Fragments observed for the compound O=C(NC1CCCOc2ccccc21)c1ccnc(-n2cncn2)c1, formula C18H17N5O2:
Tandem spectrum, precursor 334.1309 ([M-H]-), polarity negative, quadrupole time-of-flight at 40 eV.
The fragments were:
mass|Height %|assignment
145.052|100|C7H5N4-
68.025|31|C2H2N3-
93.035|23|C6H5O-
CCS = 194.6
